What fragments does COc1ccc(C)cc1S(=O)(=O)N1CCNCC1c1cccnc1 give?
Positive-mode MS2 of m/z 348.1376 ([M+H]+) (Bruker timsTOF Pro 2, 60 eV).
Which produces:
(79.0425, 14) <C5H5N+>
(80.0503, 19) <C5H6N+>
(91.0552, 27) <C7H7+>
(92.0515, 15)
(106.0661, 66) <C7H8N+>
(107.0615, 100) <C6H7N2+>
(119.0612, 33) <C7H7N2+>
(133.0767, 31) <C8H9N2+>
CCS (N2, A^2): 181.1
